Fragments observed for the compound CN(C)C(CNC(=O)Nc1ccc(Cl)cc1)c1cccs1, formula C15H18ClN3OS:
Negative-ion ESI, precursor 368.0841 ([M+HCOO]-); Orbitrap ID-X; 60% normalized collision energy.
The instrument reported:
strong (>30%): 44.998 126.011
medium (5-30%): 41.998 [CNO-]
